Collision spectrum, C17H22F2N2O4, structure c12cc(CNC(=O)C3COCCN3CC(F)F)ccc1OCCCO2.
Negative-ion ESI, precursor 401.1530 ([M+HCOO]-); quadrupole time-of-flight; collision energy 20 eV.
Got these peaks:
# mz Height
153.067 5
285.125 4
315.134 4
335.141 100
355.147 37
CCS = 190.6
